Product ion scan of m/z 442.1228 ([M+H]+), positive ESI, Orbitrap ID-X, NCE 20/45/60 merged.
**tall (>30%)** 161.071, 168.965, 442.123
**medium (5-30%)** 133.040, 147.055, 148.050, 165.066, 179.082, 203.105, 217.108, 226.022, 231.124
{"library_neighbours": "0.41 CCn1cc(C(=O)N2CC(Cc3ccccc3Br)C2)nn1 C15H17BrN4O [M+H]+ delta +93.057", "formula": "C21H24BrN5O", "rdbe": "12", "groups": "tertiary amine; benzene ring; pyridine; aryl bromide", "smiles": "CCc1noc(-c2cccnc2N2CCCN(Cc3ccc(Br)cc3)CC2)n1", "name": "1-[(4-BROMOPHENYL)METHYL]-4-[3-(3-ETHYL-1,2,4-OXADIAZOL-5-YL)PYRIDIN-2-YL]-1,4-DIAZEPANE"}
